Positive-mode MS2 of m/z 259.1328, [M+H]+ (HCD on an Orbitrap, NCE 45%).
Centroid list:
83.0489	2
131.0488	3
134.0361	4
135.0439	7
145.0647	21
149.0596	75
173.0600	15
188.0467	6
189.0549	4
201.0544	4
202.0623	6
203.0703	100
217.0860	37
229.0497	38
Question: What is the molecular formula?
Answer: C16H18O3
Question: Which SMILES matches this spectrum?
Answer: C=CC(C)(C)c1c(OC)oc2cccc(C)c2c1=O
